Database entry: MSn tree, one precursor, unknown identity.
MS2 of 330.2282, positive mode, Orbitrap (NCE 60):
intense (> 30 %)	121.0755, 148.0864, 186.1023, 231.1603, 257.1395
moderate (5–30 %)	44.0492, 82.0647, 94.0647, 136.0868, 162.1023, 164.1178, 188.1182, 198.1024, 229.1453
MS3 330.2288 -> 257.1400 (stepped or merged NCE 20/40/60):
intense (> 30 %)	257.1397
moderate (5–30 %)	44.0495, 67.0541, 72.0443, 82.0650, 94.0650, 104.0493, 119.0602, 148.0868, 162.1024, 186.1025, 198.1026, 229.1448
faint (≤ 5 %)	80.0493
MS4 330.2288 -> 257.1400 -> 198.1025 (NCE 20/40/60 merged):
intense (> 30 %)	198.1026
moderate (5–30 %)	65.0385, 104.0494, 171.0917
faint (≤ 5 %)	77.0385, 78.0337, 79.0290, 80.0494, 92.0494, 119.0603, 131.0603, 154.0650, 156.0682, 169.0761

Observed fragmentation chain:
C18H28N5O+ -(C4H11N)-> C14H17N4O+ -(C2H5NO)-> C12H12N3+
Adduct	[M+H]+
Formula	C18H27N5O
Smiles	CC(C)(C)NC(=O)N1CC2CN(c3ccc(C4CC4)nn3)CC2C1
